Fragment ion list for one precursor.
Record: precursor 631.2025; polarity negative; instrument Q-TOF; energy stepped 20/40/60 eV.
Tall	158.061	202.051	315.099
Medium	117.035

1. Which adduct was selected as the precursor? [2M-H]-
2. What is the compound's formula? C16H16N2O5
3. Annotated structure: Cc1nc(-c2ccccc2)oc1C(=O)N1CCOCC1C(=O)O
